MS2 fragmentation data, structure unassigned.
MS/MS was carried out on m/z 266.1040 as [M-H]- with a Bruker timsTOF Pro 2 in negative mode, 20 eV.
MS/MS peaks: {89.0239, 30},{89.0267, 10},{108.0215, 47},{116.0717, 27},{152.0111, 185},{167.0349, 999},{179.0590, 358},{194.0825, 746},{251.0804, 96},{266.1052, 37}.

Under [M-H]-, neutral M equals 266.1040 + 1.0073 = 267.1113 Da.
14 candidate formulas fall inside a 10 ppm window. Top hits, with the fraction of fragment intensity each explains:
C13H17NO5 +2.3 ppm, 100%
C11H19F2NO2S +3.1 ppm, 98%
C8H18ClN5O3 +5.5 ppm, 90%
C7H18N5O4P +6.1 ppm, 92%
C14H18FNOS +7.3 ppm, 8%
C13H17NO5 is favoured by the fragmentation data (+2.3 ppm; RDBE 6).
Can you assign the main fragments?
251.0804 C12H13NO5-, loss of a methyl radical (CH3)
194.0825 C10H12NO3-, loss of C3H4O2
179.0590 C9H9NO3-, loss of C4H7O2
167.0349 C8H7O4-, loss of C5H9NO
152.0111 C7H4O4-, loss of C6H12NO
Cleavage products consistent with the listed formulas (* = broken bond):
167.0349 *OC(=O)c1cc(OC)ccc1O
152.0111 *OC(=O)c1cc(O*)ccc1O
Name: 1-(ethylcarbamoyl)ethyl 2-hydroxy-5-methoxybenzoate; Formula: C13H17NO5; SMILES: C(C)(OC(=O)c1cc(OC)ccc1O)C(=O)NCC
